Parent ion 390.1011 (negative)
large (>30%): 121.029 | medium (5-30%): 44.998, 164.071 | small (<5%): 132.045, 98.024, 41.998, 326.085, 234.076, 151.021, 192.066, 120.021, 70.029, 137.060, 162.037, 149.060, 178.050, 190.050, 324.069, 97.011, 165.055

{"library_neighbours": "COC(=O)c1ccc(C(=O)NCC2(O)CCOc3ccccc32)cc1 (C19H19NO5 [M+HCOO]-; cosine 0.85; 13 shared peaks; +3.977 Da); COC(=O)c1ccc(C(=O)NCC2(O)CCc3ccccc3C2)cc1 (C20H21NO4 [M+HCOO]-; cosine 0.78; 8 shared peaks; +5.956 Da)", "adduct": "[M+HCOO]-", "candidate_formulas": "C11H14ClF2N9 (+0.1 ppm), C18H19NO4S (-1.7 ppm), C12H18F3NO7 (-1.9 ppm), C9H21FN5O4PS (-2.0 ppm), C12H25Cl2N3O2S (-4.5 ppm); 40 CHNOPSFCl formulas within 5 ppm", "formula": "C18H19NO4S", "fragments": "164.071 C9H10NO2-, 132.045 C8H6NO-, 121.029 C7H5O2-, 98.024 C4H4NO2-, 44.998 CHO2-", "smiles": "COC(=O)c1ccc(C(=O)NCC2(O)CCCc3sccc32)cc1", "instrument": "Orbitrap ID-X", "collision_energy": "NCE 60%"}
